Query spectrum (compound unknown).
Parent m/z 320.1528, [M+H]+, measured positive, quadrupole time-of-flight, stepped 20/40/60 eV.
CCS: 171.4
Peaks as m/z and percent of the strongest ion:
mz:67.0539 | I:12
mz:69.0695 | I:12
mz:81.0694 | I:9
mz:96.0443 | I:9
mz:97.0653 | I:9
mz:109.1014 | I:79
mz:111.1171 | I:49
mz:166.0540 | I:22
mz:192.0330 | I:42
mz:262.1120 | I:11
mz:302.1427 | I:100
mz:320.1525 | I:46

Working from [M+H]+: M = 320.1528 - 1.0073 = 319.1455 Da.
Q: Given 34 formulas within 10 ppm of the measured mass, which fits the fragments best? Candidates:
C12H19F2N5O3 -0.2 ppm, 100%
C14H25NO5S +0.6 ppm, 100%
C17H22ClN3O +1.2 ppm, 100%
C16H22N3O2P +1.8 ppm, 100%
C18H17N5O +6.9 ppm, 100%
C14H25NO5S or C18H17N5O? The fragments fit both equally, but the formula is C14H25NO5S (+0.6 ppm, RDBE 3).
Explaining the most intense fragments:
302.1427 C14H24NO4S+, loss of water (H2O)
262.1120 C11H20NO4S+, loss of C3H6O
192.0330 C6H10NO4S+, loss of C8H16O
166.0540 C5H12NO3S+, loss of C9H14O2
111.1171 C8H15+, loss of C6H11NO5S
109.1014 C8H13+, loss of C6H13NO5S
81.0694 C6H9+, loss of C8H17NO5S
69.0695 C5H9+, loss of C9H17NO5S
67.0539 C5H7+, loss of C9H19NO5S
Rough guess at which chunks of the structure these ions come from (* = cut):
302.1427 *C(C)(C)CC(C(=O)NC1CS(=O)(=O)CC1OC)C(*)(C)C
192.0330 *C(=O)NC1CS(=O)(=O)CC1OC
166.0540 *NC1CS(=O)(=O)CC1OC
Identified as N-(4-methoxy-1,1-dioxo-1lambda6-thiolan-3-yl)-2,2,5,5-tetramethyloxolane-3-carboxamide (C14H25NO5S); SMILES: COC1CS(=O)(=O)CC1NC(=O)C1CC(C)(C)OC1(C)C
